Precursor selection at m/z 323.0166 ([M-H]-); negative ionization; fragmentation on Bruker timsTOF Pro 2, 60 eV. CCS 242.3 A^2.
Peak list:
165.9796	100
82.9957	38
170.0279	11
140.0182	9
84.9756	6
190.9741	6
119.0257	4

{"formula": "C13H12N2O4S2", "smiles": "O=C(O)C1COCCN1C(=O)c1csc(-c2cccs2)n1"}
